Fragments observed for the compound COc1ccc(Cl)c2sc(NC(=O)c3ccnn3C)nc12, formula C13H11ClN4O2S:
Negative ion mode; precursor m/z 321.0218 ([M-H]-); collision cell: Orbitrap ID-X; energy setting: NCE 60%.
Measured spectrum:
# Ion m/z  RelativeIntensity %  Annotation
224.9521  100  C8H2ClN2O2S-
304.9896  95  C12H6ClN4O2S-
305.9974  67  C12H7ClN4O2S-
197.9650  42  C7H3ClN2OS-
196.9572  38  C7H2ClN2OS-
210.9729  31  C8H4ClN2OS-
182.9541  29
57.9751  29
183.9620  22  C7H3ClNOS-
198.9730  18  C7H4ClN2OS-
94.0166  16
171.9621  16
65.0139  16  C3HN2-
261.9836  15  C11H5ClN3OS-
211.9808  12
41.9980  12  CNO-
